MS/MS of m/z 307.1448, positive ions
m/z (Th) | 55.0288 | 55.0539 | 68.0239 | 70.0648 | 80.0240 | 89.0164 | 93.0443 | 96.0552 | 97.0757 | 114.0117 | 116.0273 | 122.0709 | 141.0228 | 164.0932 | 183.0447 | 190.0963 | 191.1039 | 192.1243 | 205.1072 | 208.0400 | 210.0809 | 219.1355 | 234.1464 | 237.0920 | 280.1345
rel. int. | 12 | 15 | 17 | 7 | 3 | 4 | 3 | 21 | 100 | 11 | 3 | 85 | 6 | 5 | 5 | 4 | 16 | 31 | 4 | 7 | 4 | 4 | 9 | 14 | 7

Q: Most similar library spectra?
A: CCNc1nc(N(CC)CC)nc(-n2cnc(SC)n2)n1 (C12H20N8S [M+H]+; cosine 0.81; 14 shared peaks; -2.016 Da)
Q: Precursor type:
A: [M+H]+
Q: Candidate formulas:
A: C12H18N8S (0.0 ppm), C11H20ClFN6O (+1.3 ppm), C10H20FN6O2P (+1.9 ppm); 19 CHNOPSFCl formulas within 5 ppm
Q: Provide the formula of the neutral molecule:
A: C12H18N8S
Q: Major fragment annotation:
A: 208.0400 C6H6N7S+, 192.1243 C9H14N5+, 164.0932 C7H10N5+, 116.0273 C3H6N3S+, 114.0117 C3H4N3S+, 70.0648 C4H8N+, 68.0239 C2H2N3+, 55.0539 C4H7+
Q: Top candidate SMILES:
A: CCNc1nc(N2CCCC2)nc(-n2cnc(SC)n2)n1
Q: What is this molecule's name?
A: N-ETHYL-4-[3-(METHYLSULFANYL)-1H-1,2,4-TRIAZOL-1-YL]-6-(PYRROLIDIN-1-YL)-1,3,5-TRIAZIN-2-AMINE
Q: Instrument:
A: Orbitrap ID-X
Q: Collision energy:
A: NCE 60%
